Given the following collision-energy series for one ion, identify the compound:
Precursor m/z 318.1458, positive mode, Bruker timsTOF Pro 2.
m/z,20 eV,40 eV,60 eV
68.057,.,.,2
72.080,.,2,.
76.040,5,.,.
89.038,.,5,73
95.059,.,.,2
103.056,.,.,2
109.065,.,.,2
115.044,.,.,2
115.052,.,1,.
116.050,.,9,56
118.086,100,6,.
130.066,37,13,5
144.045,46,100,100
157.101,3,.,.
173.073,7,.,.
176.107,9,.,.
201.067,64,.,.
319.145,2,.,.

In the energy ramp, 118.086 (C5H12NO2+) starts as the base peak and 144.045 (C9H6NO+) ends as it.
Precursor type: [M+H]+. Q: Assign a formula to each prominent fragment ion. 201.067 C11H9N2O2+, 144.045 C9H6NO+, 118.086 C5H12NO2+, 116.050 C8H6N+. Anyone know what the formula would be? C16H19N3O4. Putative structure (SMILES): CC(C)N(CC(=O)O)C(=O)CNC(=O)c1cc2ccccc2[nH]1.
